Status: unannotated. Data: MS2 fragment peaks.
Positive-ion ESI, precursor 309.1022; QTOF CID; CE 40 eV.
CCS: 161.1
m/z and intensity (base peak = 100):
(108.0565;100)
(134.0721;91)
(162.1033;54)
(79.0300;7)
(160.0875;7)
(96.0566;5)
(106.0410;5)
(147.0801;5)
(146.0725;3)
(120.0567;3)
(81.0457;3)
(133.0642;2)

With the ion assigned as [M+H]+, the free molecule has mass 309.1022 - 1.0073 = 308.0949.
56 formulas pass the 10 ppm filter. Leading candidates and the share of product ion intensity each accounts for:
C13H13F5N2O +0.4 ppm, 100%
C13H16N4O3S +2.0 ppm, 100%
C19H17O2P -5.5 ppm, 100%
Fragment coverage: C13H16N4O3S equals C19H17O2P. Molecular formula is C13H16N4O3S (+2.0 ppm, RDBE 8).
Fragment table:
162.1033 C9H12N3+, loss of C4H5NO3S
160.0875 C9H10N3+, loss of C4H7NO3S
134.0721 C7H8N3+, loss of C6H9NO3S
108.0565 C5H6N3+, loss of C8H11NO3S
79.0300 C4H3N2+, loss of C9H14N2O3S
Bond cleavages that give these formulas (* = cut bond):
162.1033 *C1CCN(c2ncccn2)CC1
160.0875 *C1CCN(c2ncccn2)CC1
79.0300 *c1ncccn1
In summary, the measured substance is O=S(=O)(NC1CCN(c2ncccn2)CC1)c1ccco1, of composition C13H16N4O3S.
